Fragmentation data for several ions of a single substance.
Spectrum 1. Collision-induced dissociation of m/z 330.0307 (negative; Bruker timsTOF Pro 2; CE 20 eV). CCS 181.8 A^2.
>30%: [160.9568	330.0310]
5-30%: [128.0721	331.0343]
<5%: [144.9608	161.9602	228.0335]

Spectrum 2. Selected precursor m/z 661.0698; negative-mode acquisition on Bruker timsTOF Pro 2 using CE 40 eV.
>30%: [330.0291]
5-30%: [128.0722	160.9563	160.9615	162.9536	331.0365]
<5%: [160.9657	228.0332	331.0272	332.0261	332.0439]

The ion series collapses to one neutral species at 331.0380 from 330.0307 as [M-H]-, 331.0385 from 661.0698 as [2M-H]-.
Formula: C14H15Cl2NO4
Fragments: from the [M-H]- precursor, 228.0335 C11H12Cl2N-, 160.9568 C6H3Cl2O-, 128.0721 C6H10NO2-
Smiles: O=C(O)C1CCN(C(=O)COc2cc(Cl)cc(Cl)c2)CC1
